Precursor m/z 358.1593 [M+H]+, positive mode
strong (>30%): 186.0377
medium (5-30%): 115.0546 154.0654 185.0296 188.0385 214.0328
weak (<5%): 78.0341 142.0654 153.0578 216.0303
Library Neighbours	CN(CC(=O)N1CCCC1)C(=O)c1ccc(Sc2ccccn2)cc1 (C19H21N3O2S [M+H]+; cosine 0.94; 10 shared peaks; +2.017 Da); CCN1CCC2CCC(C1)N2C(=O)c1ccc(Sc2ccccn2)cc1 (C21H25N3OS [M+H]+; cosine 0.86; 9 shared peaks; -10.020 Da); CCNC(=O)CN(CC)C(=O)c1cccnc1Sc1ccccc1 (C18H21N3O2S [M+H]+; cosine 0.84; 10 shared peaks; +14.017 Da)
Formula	C19H23N3O2S
Smiles	CC(NC(=O)c1ccc(Sc2ccccn2)cc1)C(=O)NC(C)(C)C
Instrument	Bruker timsTOF Pro 2
Collision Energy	60 eV
Ccs	181.7
